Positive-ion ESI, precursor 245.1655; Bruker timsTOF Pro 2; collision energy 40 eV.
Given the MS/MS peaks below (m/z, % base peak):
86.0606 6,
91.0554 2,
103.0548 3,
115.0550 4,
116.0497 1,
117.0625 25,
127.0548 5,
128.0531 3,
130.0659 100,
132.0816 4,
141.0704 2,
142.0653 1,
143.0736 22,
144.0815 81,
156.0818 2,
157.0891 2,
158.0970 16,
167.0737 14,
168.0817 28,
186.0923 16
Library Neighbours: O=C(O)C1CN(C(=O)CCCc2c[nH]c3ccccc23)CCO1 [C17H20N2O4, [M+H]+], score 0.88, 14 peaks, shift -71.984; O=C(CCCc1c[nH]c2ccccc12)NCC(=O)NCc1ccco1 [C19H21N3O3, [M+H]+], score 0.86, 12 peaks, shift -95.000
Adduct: [M+H]+
Candidate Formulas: C15H20N2O (+2.7 ppm), C13H25O2P (-4.1 ppm), C10H20F4N2 (+8.0 ppm), C8H17FN8 (+9.0 ppm); 6 CHNOPSFCl formulas within 10 ppm
Formula: C15H20N2O
Fragments: 186.0923 C12H12NO+, 168.0817 C12H10N+, 167.0737 C12H9N+, 158.0970 C11H12N+, 144.0815 C10H10N+, 143.0736 C10H9N+, 130.0659 C9H8N+, 86.0606 C4H8NO+
Smiles: CC(C)NC(=O)CCCc1c[nH]c2ccccc12
Name: 4-(1H-indol-3-yl)-N-(propan-2-yl)butanamide
